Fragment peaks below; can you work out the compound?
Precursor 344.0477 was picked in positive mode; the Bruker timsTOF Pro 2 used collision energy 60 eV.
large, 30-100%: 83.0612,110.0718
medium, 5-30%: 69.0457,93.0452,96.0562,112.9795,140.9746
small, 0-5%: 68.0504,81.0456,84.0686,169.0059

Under [M+H]+, neutral M equals 344.0477 - 1.0073 = 343.0404 Da.
Of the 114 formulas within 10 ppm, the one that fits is C13H14ClN3O4S (+3.1 ppm, RDBE 8).
Assigned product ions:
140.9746 C4HN2O2S+, loss of C9H14ClNO2
110.0718 C5H8N3+, loss of C8H7ClO4S
96.0562 C4H6N3+, loss of C9H9ClO4S
83.0612 C4H7N2+, loss of C9H8ClNO4S
69.0457 C3H5N2+, loss of C10H10ClNO4S
Which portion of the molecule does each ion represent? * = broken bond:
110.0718 *N(C)c1cnn(C)c1
83.0612 *c1cnn(C)c1
69.0457 *c1cnn(*)c1
Hence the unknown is CN(c1cnn(C)c1)S(=O)(=O)c1cc2c(cc1Cl)OCCO2, corresponding to C13H14ClN3O4S.
